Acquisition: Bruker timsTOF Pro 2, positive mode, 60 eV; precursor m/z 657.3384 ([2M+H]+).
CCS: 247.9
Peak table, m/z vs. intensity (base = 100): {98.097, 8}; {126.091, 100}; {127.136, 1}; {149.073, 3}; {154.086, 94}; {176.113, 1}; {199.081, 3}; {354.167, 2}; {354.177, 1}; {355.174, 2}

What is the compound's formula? C16H20N6O2. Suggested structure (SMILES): N(C(=O)CN1CCCCCC1=O)c1cccc(-c2nnnn2C)c1.
